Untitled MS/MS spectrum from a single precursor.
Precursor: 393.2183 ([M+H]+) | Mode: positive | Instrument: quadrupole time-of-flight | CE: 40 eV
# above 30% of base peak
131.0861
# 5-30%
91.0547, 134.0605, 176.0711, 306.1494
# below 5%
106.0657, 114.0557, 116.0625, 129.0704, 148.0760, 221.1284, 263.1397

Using [M+H]+, the arithmetic 393.2183 - 1.0073 gives 392.2110 Da for M.
Searched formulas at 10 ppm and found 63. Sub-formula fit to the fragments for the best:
C17H28N8OS +0.9 ppm, 87%
C24H28N2O3 +2.6 ppm, 100%
C14H26F2N8O3 +3.6 ppm, 87%
C19H29ClN6O +4.8 ppm, 98%
C18H29N6O2P +5.3 ppm, 100%
Equal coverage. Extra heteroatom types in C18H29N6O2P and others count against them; C24H28N2O3 stands (+2.6 ppm, RDBE 12).
Breaking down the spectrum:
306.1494 C20H20NO2+, loss of morpholine (C4H9NO)
176.0711 C10H10NO2+, loss of C14H19NO
134.0605 C8H8NO+, loss of C16H21NO2
131.0861 C10H11+, loss of C14H18N2O3
114.0557 C5H8NO2+, loss of C19H21NO
91.0547 C7H7+, loss of C17H22N2O3; benzyl/tropylium
Candidate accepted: Cc1c(NC(=O)CC2CCCc3ccccc32)cccc1C(=O)N1CCOCC1, C24H28N2O3.
